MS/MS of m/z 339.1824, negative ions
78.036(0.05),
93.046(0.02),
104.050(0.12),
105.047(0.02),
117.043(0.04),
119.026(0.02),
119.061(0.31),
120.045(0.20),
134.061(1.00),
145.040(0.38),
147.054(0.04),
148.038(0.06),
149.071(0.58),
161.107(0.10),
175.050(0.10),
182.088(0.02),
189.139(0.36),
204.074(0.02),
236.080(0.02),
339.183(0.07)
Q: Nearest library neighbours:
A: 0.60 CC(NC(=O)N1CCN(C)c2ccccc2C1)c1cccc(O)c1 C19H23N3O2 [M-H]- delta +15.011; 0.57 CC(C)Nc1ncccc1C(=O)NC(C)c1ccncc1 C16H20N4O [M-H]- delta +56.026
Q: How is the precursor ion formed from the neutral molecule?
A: [M-H]-
Q: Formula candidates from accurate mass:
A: C19H24N4O2 (-0.7 ppm), C16H30F2O3S (+3.8 ppm), C16H25FN4O3 (-4.1 ppm), C14H30FN2O4P (-9.0 ppm); 35 CHNOPSFCl formulas within 10 ppm
Q: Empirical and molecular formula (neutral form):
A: C19H24N4O2
Q: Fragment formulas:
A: 175.050 C9H7N2O2-, 161.107 C10H13N2-, 149.071 C8H9N2O-, 145.040 C8H5N2O-, 134.061 C8H8NO-, 120.045 C7H6NO-, 119.061 C7H7N2-, 104.050 C7H6N-
Q: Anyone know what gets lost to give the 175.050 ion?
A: C10H16N2
Q: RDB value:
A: 10
Q: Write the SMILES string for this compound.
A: c12ncc(NC(=O)N(Cc3ccccn3)CC(C)C)cc1COCC2
Q: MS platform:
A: Bruker timsTOF Pro 2
Q: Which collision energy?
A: 40 eV
Q: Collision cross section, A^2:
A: 191.6
